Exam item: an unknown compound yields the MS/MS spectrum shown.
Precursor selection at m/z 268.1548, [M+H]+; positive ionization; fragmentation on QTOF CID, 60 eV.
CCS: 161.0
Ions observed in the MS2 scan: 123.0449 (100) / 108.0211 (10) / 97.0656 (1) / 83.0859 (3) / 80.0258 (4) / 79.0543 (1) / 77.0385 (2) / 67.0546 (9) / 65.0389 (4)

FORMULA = C14H21NO4
SMILES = c1cc(CC)oc1C(=O)NC(C)(C)C(C)(C)C(=O)O
